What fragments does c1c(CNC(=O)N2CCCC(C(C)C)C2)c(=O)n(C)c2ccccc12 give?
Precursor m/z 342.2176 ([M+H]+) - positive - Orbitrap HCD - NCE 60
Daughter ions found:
55.0540; I=5 "C4H7+" / 69.0696; I=16 "C5H9+" / 128.1432; I=25 "C8H18N+" / 144.0807; I=53 "C10H10N+" / 172.0759; I=100 "C11H10NO+"
